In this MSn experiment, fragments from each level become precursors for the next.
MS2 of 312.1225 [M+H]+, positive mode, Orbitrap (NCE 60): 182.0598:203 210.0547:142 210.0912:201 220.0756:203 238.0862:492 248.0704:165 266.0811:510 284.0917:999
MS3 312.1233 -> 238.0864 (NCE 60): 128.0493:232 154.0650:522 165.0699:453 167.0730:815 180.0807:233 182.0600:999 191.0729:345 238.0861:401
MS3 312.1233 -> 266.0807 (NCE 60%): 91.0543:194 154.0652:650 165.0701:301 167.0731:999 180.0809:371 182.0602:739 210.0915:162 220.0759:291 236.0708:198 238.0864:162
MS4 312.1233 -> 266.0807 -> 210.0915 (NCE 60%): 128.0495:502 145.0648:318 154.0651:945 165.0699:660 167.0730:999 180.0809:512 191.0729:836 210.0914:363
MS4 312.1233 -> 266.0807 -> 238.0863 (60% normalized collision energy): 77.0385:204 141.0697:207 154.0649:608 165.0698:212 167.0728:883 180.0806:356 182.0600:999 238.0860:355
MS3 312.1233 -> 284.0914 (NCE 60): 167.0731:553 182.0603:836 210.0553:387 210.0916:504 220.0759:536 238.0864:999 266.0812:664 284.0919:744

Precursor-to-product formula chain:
C18H18NO4+ -(C3H6O2)-> C15H12NO2+
C18H18NO4+ -(C2H6O)-> C16H12NO3+ -(C2O2)-> C14H12NO+
C18H18NO4+ -(C2H6O)-> C16H12NO3+ -(CO)-> C15H12NO2+
C18H18NO4+ -(C2H4)-> C16H14NO4+
1. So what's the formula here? C18H17NO4
2. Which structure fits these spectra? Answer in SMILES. CCOC(=O)c1cc2c(n(-c3ccccc3)c1=O)CCCC2=O
